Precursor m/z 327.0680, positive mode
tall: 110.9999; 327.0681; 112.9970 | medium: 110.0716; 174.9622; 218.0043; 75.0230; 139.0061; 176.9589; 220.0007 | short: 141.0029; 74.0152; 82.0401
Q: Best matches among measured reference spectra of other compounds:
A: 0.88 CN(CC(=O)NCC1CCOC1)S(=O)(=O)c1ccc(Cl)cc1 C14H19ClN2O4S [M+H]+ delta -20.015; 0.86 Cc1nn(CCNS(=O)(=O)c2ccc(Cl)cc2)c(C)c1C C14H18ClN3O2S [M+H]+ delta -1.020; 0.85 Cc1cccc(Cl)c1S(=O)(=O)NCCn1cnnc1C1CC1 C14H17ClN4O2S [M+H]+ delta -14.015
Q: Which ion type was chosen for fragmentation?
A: [M+H]+
Q: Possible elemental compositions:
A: C13H15ClN4O2S (+0.9 ppm), C10H10N6O7 (-1.1 ppm), C13H14F4O3S (+2.3 ppm), C13H9F3N4O3 (-6.0 ppm); 99 CHNOPSFCl formulas within 10 ppm
Q: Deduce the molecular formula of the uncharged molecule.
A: C13H15ClN4O2S
Q: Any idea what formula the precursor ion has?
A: C13H16ClN4O2S+
Q: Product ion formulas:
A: 218.0043 C8H9ClNO2S+, 174.9622 C6H4ClO2S+, 110.9999 C6H4Cl+, 110.0716 C5H8N3+, 75.0230 C6H3+
Q: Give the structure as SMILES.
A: O=S(=O)(NCCn1cnnc1C1CC1)c1ccccc1Cl
Q: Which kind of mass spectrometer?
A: Bruker timsTOF Pro 2
Q: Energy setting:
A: 20/40/60 eV combined
Q: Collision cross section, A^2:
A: 168.2
